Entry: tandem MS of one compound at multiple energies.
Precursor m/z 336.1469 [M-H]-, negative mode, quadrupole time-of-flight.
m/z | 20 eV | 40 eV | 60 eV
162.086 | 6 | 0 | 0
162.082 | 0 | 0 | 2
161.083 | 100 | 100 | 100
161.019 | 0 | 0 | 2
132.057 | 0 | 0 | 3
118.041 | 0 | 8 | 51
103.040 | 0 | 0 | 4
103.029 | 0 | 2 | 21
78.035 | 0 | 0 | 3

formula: C18H19N5O2
smiles: N#Cc1cccnc1NCCNC(=O)NC1c2ccccc2CC1O
name: 1-{2-[(3-cyanopyridin-2-yl)amino]ethyl}-3-[(1R,2S)-2-hydroxy-2,3-dihydro-1H-inden-1-yl]urea
